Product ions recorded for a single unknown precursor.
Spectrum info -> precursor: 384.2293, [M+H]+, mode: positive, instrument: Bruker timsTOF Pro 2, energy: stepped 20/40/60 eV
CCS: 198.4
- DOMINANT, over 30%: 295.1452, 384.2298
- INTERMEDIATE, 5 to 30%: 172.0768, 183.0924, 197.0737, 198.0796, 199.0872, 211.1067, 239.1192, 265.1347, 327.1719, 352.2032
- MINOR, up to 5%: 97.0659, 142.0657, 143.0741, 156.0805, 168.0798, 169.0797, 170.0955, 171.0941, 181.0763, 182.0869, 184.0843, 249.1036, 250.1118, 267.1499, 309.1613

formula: C22H29N3O3
smiles: CCN1CCc2nc3ccccc3c(C(=O)NCC3(OC)CCOCC3)c2C1
